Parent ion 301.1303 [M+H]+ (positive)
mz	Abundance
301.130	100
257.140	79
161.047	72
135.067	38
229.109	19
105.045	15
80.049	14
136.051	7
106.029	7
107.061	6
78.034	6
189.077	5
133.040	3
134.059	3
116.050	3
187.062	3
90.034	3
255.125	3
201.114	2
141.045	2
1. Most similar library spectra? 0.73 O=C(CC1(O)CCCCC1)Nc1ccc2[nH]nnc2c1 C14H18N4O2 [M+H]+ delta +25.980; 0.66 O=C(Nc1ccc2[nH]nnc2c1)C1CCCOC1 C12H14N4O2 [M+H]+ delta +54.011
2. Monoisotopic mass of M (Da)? 300.1222
3. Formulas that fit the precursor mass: C15H16N4O3 (+2.6 ppm), C11H21FO8 (+3.3 ppm), C12H20ClF3N2O (+4.7 ppm), C8H21FN6OS2 (+9.3 ppm); 37 CHNOPSFCl formulas within 10 ppm
4. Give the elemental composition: C15H16N4O3
5. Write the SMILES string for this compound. O=C(O)C1(C(=O)Nc2ccc3[nH]nnc3c2)CC2(CCC2)C1
6. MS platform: Bruker timsTOF Pro 2
7. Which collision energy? stepped 20/40/60 eV
8. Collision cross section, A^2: 177.8
